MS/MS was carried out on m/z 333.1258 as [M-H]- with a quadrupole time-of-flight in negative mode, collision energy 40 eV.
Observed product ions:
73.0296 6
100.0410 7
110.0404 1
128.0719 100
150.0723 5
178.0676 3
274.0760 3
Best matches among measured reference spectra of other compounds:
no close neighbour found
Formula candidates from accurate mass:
C17H19FN2O4 (+0.6 ppm), C17H25ClF2S (-0.8 ppm), C14H24Cl2N4O (+1.1 ppm), C14H20F2N2O5 (-2.8 ppm), C10H24FN2O7P (+7.7 ppm); 63 CHNOPSFCl formulas within 10 ppm
State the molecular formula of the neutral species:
C17H19FN2O4
Anyone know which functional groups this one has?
carboxylic acid, amide, lactam, benzene ring, aryl fluoride
Any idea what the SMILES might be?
CC(C(=O)O)N(C(=O)C1CCN(c2ccc(F)cc2)C1=O)C1CC1
